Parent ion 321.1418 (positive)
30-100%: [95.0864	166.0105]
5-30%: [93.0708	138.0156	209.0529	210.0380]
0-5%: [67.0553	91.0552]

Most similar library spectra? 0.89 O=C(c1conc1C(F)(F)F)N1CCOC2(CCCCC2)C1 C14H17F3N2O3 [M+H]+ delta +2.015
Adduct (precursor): [M+H]+
Monoisotopic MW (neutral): 320.1336
Anyone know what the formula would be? C17H18F2N2O2
Resolved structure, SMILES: N#Cc1c(F)cc(C(=O)N2CCOC3(CCCCC3)C2)cc1F
Instrument: Bruker timsTOF Pro 2
CE: 40 eV
CCS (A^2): 176.7
